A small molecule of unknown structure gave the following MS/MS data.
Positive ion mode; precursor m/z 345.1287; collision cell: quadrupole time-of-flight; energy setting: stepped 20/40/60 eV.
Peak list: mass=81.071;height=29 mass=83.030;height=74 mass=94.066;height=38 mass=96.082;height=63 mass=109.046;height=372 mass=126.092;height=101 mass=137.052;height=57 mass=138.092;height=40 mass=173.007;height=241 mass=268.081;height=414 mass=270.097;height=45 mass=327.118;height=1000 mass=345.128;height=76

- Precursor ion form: [M+H]+
- Calculated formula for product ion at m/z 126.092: C7H12NO+
- Diagnostic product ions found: 109.046 = fluorobenzyl
- What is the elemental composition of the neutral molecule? C15H21FN2O4S
- What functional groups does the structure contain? amide, alcohol, sulfonamide, benzene ring, piperidine, aryl fluoride
- Write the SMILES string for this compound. CNC(=O)CC1(O)CCCN(S(=O)(=O)c2c(C)cccc2F)C1
